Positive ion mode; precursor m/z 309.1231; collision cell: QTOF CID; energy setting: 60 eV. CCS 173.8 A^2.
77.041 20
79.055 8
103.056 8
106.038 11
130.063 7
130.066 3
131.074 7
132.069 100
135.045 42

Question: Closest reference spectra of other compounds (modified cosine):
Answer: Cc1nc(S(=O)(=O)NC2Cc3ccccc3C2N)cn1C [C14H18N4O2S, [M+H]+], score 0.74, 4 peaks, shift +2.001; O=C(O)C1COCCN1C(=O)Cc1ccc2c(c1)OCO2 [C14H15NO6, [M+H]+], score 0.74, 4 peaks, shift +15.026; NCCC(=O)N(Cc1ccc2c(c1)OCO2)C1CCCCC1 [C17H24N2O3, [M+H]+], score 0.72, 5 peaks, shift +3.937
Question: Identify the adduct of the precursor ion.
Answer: [M+H]+
Question: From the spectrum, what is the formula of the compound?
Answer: C18H16N2O3
Question: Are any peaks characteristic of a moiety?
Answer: 135.045 = methylenedioxybenzyl or methoxybenzoyl, 77.041 = phenyl
Question: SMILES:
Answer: Cc1cc2cc[nH]c2cc1NC(=O)Cc1ccc2c(c1)OCO2
